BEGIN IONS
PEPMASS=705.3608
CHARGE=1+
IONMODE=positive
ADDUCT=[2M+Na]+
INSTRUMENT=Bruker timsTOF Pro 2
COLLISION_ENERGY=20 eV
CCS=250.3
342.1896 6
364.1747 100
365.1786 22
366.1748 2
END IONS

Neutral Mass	341.1852
Formula	C18H23N5O2
Fragments	364.1747 C18H23N5NaO2+
Rdbe	10
